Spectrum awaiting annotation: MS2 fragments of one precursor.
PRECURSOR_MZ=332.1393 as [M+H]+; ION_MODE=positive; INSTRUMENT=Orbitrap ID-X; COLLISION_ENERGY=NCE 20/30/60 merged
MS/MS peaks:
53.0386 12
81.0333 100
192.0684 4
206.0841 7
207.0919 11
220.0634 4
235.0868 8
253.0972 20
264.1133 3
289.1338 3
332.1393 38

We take [M+H]+, so the intact neutral weighs 332.1393 - 1.0073 = 331.1320 Da.
Within 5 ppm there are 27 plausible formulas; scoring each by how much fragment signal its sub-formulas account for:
C20H17N3O2 -0.2 ppm, 100%
C12H18F5N3O2 +0.3 ppm, 100%
C11H19FN7O2P -0.5 ppm, 100%
C10H15F2N9O2 +1.0 ppm, 98%
C13H22F4NO2P -1.2 ppm, 100%
Candidate C20H17N3O2 preferred (-0.2 ppm, RDBE 14); candidates such as C12H18F5N3O2 achieve the same coverage only with more heteroatom kinds.
Assign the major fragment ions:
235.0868 C15H11N2O+, loss of C5H7NO
207.0919 C14H11N2+, loss of C6H7NO2
206.0841 C14H10N2+, loss of C6H8NO2
81.0333 C5H5O+, loss of C15H13N3O
53.0386 C4H5+, loss of C16H13N3O2
Putative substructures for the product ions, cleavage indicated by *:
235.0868 *C(=O)c1nc2ccccn2c1-c1ccc(C)cc1
207.0919 *c1nc2ccccn2c1-c1ccc(C)cc1
206.0841 *c1nc2ccccn2c1-c1ccc(C)cc1
81.0333 *Cc1ccco1
Identification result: N-[(FURAN-2-YL)METHYL]-3-(4-METHYLPHENYL)IMIDAZO[1,2-A]PYRIDINE-2-CARBOXAMIDE (C20H17N3O2) with SMILES Cc1ccc(-c2c(C(=O)NCc3ccco3)nc3ccccn23)cc1.
